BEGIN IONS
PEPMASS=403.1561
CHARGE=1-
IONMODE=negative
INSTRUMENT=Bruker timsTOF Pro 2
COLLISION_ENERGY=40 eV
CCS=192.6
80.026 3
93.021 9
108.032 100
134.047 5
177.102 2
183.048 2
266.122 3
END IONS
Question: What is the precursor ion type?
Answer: [M-H]-
Question: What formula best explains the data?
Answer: C18H24N6O3S
Question: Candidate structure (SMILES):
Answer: CC(C)CC(NS(=O)(=O)c1ccc(C(C)C)cc1)c1nc(-c2nnc[nH]2)no1
